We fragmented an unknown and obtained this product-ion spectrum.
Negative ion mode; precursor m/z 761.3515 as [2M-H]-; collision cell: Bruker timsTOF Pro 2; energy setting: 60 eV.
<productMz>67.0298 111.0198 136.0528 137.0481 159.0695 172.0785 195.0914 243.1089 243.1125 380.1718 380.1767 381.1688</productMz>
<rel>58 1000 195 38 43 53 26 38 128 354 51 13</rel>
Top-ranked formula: C20H23N5O3. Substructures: amide, methoxy, benzene ring, morpholine, pyrazole. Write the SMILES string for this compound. N1(C(=O)c2cc[nH]n2)CCOCC1c1c(C)nn(-c2cccc(OC)c2)c1C.
